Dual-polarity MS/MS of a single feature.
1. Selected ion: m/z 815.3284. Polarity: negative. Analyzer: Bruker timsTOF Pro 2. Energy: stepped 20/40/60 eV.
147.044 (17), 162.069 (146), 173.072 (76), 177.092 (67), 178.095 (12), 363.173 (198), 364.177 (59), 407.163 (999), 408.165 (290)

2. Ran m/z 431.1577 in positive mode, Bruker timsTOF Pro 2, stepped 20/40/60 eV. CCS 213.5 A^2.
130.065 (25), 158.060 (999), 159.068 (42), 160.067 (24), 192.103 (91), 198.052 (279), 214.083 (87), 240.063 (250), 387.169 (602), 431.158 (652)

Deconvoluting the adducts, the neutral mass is 408.1678 from 815.3284 as [2M-H]-; 408.1685 from 431.1577 as [M+Na]+.
Question: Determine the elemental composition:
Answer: C23H24N2O5
Question: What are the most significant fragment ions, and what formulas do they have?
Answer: from the [2M-H]- precursor, 407.163 C23H23N2O5-; 177.092 C11H13O2-; 173.072 C10H9N2O-
Question: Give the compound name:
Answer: 2-[6,7-dimethoxy-2-(1-methyl-1H-indole-3-carbonyl)-1,2,3,4-tetrahydroisoquinolin-1-yl]acetic acid
Question: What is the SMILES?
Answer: COc1cc2c(cc1OC)C(CC(=O)O)N(C(=O)c1cn(C)c3ccccc13)CC2
